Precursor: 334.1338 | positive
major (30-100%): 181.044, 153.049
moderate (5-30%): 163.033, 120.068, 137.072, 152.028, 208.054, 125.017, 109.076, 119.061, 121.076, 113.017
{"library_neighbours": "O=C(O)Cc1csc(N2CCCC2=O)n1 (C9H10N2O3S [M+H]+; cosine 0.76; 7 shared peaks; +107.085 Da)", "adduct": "[M+H]+", "formula": "C15H19N5O2S", "fragments": "181.044 C8H9N2OS+, 163.033 C8H7N2S+, 153.049 C7H9N2S+", "smiles": "CC(Cn1cccn1)NC(=O)Cc1csc(N2CCCC2=O)n1", "instrument": "Bruker timsTOF Pro 2", "collision_energy": "60 eV", "ccs": "173.3"}
